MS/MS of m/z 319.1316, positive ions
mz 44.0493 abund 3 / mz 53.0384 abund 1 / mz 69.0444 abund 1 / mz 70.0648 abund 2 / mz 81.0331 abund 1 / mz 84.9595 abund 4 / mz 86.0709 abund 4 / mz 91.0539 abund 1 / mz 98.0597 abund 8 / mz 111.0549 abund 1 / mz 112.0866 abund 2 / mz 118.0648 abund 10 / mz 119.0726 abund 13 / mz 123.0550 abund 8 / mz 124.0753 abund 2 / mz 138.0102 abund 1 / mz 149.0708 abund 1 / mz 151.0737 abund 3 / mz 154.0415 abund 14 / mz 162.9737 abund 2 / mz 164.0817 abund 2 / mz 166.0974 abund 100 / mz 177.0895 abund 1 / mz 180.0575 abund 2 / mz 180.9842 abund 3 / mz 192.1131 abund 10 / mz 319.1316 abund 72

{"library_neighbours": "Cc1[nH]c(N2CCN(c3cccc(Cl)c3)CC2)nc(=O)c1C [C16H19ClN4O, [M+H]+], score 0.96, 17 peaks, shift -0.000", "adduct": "[M+H]+", "formula": "C16H19ClN4O", "precursor_ion": "C16H20ClN4O+", "smiles": "CCc1cc(=O)nc(N2CCN(c3ccccc3Cl)CC2)[nH]1", "instrument": "Orbitrap ID-X", "collision_energy": "merged NCE 20/30/60"}
